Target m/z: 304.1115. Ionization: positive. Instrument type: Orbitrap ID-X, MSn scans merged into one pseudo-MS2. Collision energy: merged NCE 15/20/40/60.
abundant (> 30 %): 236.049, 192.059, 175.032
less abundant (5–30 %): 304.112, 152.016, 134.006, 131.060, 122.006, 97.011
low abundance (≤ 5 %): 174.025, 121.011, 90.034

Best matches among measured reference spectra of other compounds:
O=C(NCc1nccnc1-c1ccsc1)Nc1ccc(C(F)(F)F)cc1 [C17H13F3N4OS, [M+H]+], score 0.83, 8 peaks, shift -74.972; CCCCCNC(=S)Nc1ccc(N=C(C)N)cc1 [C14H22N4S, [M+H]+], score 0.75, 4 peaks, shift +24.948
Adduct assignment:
[M+H]+
Neutral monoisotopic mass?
303.1041
Composition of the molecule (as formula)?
C15H17N3O2S
What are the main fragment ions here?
236.049 C10H10N3O2S+; 192.059 C9H10N3S+; 175.032 C9H7N2S+; 174.025 C9H6N2S+
Candidate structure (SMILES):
c1cnc(-c2ccsc2)c(CNC(=O)OC2CCCC2)n1
